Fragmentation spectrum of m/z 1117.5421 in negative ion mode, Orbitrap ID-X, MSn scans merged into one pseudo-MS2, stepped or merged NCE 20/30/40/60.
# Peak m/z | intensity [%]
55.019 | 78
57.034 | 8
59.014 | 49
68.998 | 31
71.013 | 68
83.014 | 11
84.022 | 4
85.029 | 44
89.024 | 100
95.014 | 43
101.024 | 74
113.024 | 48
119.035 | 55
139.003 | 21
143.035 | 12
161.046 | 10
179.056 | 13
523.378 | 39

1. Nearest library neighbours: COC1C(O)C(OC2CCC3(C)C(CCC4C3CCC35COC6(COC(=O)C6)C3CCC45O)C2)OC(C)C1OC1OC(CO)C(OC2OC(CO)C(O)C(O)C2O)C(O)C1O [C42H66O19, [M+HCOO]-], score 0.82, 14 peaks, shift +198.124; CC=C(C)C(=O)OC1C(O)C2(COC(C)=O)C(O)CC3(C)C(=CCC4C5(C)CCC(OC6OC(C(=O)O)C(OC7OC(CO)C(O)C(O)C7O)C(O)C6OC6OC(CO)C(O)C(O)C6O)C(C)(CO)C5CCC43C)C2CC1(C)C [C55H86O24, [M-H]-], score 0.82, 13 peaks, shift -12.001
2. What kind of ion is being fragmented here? [M-H]-
3. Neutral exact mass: 1118.5509
4. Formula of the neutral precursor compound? C54H86O24
5. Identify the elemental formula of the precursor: C54H85O24-
6. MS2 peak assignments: 101.024 C4H5O3-; 89.024 C3H5O3-; 55.019 C3H3O-
7. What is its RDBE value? 12
8. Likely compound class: Lipids and lipid-like molecules > Prenol lipids > Terpene glycosides
9. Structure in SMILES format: CC1(C)CCC2(C(=O)OC3OC(CO)C(O)C(O)C3O)CCC3(C)C(=CCC4C5(C)CCC(OC6OC(C(=O)O)C(OC7OC(CO)C(O)C(O)C7O)C(O)C6OC6OC(CO)C(O)C(O)C6O)C(C)(C)C5CCC43C)C2C1
10. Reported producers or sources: Polyscias fruticosa
